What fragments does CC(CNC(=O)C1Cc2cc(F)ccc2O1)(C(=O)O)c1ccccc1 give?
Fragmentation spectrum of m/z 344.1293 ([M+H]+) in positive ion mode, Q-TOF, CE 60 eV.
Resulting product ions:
# TALL, 30-100%
109.045
# MEDIUM, 5-30%
83.029 91.055 115.054 117.070 134.097 137.041
# SHORT, 0-5%
119.073
Collision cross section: 178.4
